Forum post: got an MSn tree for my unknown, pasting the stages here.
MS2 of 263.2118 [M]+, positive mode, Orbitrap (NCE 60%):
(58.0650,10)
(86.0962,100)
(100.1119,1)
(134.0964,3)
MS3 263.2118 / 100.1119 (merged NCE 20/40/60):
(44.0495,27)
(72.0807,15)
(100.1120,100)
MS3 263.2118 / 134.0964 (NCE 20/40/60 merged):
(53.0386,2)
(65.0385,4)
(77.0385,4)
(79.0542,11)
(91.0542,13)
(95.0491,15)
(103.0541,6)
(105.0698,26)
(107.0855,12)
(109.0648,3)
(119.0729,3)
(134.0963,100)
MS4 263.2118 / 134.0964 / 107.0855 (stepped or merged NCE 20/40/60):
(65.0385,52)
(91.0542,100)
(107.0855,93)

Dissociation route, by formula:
C16H27N2O+, minus C10H13NO gives C6H14N+
C16H27N2O+, minus C7H15NO gives C9H12N+, minus CHN gives C8H11+
Question: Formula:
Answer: C16H27N2O+
Question: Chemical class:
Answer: Amino acids, peptides, and analogues
Question: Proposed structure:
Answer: CC[N+](CC)(CC)CC(=O)Nc1c(C)cccc1C
